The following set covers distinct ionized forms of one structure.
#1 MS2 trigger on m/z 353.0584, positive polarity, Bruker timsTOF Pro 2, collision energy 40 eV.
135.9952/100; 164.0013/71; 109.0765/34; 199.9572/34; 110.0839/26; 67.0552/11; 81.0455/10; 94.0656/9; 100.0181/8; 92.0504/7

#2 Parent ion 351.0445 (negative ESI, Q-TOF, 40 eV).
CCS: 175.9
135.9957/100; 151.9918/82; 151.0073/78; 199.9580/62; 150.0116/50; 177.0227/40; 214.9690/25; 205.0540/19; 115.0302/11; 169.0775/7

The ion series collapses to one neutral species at 352.0511 from 353.0584 as [M+H]+, 352.0518 from 351.0445 as [M-H]-.
Question: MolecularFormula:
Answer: C13H13ClN6O2S
Question: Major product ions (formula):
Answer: from the [M+H]+ precursor, 199.9572 C7H3ClNO2S+; 135.9952 C7H3ClN+; 100.0181 C7H2N+; 67.0552 C5H7+
Question: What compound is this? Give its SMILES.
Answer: N#Cc1ccc(S(=O)(=O)NC2CCc3nnnn3CC2)cc1Cl
